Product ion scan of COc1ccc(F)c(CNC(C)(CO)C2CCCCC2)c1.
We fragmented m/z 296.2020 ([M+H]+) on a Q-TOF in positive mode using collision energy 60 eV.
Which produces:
ABUNDANT [>30%]: 81.0700, 96.0371, 109.0451, 139.0559. LESS ABUNDANT [5-30%]: 67.0542, 79.0544, 83.0293, 91.0542, 95.0294, 124.0325. LOW ABUNDANCE [<5%]: 65.0386, 77.0386, 89.0384.
